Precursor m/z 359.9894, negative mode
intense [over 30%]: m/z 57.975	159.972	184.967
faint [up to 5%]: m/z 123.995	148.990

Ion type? [M+Cl]-. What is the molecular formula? C14H13Cl2N3S. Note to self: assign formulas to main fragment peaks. 159.972 C6H4Cl2N-, 123.995 C6H3ClN-, 57.975 CNS-. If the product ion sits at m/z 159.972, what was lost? C8H9ClN2S. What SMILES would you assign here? C(CNC(=S)Nc1ccc(Cl)c(Cl)c1)c1ccccn1. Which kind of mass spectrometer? Orbitrap ID-X. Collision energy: NCE 60.
